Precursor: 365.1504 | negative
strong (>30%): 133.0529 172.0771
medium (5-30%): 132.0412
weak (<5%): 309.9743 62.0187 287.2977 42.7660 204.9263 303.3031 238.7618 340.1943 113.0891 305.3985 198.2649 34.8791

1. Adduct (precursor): [M-H]-
2. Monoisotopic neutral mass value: 366.1580
3. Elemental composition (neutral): C21H22N2O4
4. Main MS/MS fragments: 172.0771 C11H10NO-; 133.0529 C8H7NO-
5. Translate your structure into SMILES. COc1ccc2c(c1)CCN2C(=O)C1CCCN1C(=O)c1ccccc1O
6. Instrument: Bruker timsTOF Pro 2
7. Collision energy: 20/40/60 eV combined
8. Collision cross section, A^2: 195.7
